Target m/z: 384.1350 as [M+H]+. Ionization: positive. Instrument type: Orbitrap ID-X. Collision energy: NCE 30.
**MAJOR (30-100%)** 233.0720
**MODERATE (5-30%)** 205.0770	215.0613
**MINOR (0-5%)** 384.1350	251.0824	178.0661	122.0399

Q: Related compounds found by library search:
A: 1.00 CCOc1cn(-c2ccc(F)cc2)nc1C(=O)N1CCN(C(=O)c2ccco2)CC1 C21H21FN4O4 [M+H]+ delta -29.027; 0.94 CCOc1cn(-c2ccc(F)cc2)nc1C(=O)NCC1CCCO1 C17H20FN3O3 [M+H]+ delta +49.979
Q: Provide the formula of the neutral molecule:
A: C20H18FN3O4
Q: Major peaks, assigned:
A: 233.0720 C12H10FN2O2+, 215.0613 C12H8FN2O+, 205.0770 C11H10FN2O+
Q: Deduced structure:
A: CCOc1cn(-c2ccc(F)cc2)nc1C(=O)Nc1ccc2c(c1)OCCO2
